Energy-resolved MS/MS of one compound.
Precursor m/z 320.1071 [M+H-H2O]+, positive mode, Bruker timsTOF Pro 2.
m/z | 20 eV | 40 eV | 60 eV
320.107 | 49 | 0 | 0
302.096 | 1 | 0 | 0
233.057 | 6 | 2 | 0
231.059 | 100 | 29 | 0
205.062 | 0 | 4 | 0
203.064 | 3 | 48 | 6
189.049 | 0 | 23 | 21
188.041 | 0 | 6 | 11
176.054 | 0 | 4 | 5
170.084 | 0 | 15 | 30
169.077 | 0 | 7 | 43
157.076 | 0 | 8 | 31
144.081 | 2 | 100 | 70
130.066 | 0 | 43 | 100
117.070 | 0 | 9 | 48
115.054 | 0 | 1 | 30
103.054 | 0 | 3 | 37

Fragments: 144.081 C10H10N+; 130.066 C9H8N+; 117.070 C9H9+; 115.054 C9H7+; 103.054 C8H7+
Formula: C15H19N3O4S
Smiles: CCC(Cc1ccc(NS(=O)(=O)c2cnn(C)c2)cc1)C(=O)O
Name: 2-{[4-(1-methyl-1H-pyrazole-4-sulfonamido)phenyl]methyl}butanoic acid
